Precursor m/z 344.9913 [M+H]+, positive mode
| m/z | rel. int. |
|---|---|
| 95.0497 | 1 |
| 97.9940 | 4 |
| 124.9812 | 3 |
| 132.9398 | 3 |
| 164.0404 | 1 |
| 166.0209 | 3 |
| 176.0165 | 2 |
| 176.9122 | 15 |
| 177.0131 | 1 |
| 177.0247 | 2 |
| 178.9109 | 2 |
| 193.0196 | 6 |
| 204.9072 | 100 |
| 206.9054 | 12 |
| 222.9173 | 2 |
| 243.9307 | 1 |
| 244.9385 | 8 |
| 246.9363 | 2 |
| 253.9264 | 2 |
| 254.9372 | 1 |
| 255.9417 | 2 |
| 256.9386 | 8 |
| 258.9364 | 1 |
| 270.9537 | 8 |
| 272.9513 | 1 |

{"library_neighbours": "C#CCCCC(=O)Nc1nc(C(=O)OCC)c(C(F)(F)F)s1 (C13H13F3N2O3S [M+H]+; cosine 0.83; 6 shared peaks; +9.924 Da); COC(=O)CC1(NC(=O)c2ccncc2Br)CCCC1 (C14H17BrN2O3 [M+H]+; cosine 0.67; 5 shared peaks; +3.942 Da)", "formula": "C12H13BrN2O3S", "precursor_ion": "C12H14BrN2O3S+", "fragments": "270.9537 C9H8BrN2OS+; 256.9386 C8H6BrN2OS+; 244.9385 C7H6BrN2OS+; 204.9072 C4H2BrN2OS+; 176.9122 C3H2BrN2S+", "groups": "ester; amide; thiazole; aryl bromide; alkyne", "smiles": "C(=O)(OCC)c1nc(NC(=O)CCCC#C)sc1Br", "instrument": "Bruker timsTOF Pro 2", "collision_energy": "40 eV", "ccs": "166.4"}
